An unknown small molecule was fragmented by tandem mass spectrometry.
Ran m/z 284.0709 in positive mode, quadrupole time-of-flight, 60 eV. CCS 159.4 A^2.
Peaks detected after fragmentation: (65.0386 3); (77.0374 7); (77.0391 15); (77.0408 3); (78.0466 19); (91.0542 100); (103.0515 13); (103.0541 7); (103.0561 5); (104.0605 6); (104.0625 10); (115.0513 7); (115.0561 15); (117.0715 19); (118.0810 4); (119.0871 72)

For [M+Na]+ the neutral molecule weighs 284.0709 - 22.9892 = 261.0817.
Elemental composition C14H15NO2S (-2.6 ppm, RDBE 8), picked from 22 formulas within 10 ppm.
Explaining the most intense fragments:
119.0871 C9H11+, loss of C5H4NNaO2S
117.0715 C9H9+, loss of C5H6NNaO2S
104.0625 C8H8+, loss of C6H7NNaO2S
103.0541 C8H7+, loss of C6H8NNaO2S
91.0542 C7H7+, loss of C7H8NNaO2S; benzyl/tropylium
77.0391 C6H5+, loss of C8H10NNaO2S; phenyl
Structure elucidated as Cc1ccc(CS(=O)(=O)c2ccccn2)cc1C; its formula is C14H15NO2S.
